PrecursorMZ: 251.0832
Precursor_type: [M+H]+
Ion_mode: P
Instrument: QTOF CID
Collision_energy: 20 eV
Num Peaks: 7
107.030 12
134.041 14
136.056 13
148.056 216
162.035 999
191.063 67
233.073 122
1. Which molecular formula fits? C12H11FN2O3
2. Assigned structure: [nH]1c(C(=O)NCCC(=O)O)cc2c(F)cccc12
